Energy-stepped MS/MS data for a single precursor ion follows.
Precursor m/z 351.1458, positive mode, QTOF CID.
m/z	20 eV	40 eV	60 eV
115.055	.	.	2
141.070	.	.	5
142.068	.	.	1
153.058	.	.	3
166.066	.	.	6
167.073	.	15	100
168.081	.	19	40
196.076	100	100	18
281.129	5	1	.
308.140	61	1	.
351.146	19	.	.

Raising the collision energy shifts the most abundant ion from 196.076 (C13H10NO+) to 167.073 (C12H9N+).
Question: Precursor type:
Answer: [M+H]+
Question: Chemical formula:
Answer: C19H18N4O3
Question: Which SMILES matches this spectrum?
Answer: Cc1c(C(=O)N2CCOC(c3ncon3)C2)cccc1-c1ccccn1
Question: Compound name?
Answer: 4-[2-methyl-3-(pyridin-2-yl)benzoyl]-2-(1,2,4-oxadiazol-3-yl)morpholine
